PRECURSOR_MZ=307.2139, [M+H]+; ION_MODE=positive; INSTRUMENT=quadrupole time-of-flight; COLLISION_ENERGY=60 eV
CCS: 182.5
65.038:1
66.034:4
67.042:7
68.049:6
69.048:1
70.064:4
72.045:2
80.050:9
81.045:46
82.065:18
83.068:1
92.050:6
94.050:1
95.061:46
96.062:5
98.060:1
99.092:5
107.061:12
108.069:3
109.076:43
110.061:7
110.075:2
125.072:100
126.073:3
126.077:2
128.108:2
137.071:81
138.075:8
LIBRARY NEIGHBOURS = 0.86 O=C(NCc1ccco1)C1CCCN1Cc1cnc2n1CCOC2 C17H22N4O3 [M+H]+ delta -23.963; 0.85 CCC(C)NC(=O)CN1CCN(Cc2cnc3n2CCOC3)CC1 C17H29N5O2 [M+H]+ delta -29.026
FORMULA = C16H26N4O2
GROUPS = amide, tertiary amine, piperazine, imidazole
SMILES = CC(C)(C)C(=O)N1CCN(Cc2cnc3n2CCOC3)CC1
NAME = 1-[4-({5H,6H,8H-imidazo[2,1-c][1,4]oxazin-3-yl}methyl)piperazin-1-yl]-2,2-dimethylpropan-1-one
